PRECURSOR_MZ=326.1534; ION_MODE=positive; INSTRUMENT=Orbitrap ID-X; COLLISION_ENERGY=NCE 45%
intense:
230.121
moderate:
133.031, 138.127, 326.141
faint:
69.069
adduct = [M+H]+
neutral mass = 325.1460
candidate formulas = C15H23N3O3S (+0.3 ppm), C15H20F5NO (-1.2 ppm), C10H24ClN7OS (+3.0 ppm); 17 CHNOPSFCl formulas within 5 ppm
formula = C15H23N3O3S
fragments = 230.121 C11H20NO2S+; 138.127 C9H16N+; 133.031 C5H9O2S+; 69.069 C5H9+
smiles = c1ccnc(OCC2CCN(CC3CCS(=O)(=O)C3)CC2)n1
